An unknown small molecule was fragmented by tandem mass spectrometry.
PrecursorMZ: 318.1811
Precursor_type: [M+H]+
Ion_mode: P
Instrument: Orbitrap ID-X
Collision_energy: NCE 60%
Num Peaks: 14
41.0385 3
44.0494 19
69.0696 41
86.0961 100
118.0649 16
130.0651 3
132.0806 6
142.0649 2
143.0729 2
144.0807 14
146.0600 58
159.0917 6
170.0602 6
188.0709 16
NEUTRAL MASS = 317.1739
PRECURSOR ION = C17H24N3O3+
FORMULA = C17H23N3O3
CLASS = Carboxylic acids and derivatives / Amino acids, peptides, and analogues
GROUPS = carboxylic acid, amide, primary amine, benzene ring, indole
SMILES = CCC(C)C(N)C(=O)NC(Cc1c[nH]c2ccccc12)C(=O)O
NAME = isoleucyltryptophan
